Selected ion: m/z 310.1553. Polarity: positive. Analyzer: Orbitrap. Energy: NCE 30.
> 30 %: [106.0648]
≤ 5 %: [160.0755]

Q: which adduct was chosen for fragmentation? [M+H]+
Provide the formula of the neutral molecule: C18H19N3O2
Annotated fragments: 106.0648 C7H8N+
Identity: EiM08-38373
Assigned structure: c1(OCC(=O)NCCc2ccncc2)cccc2c1ccn2C
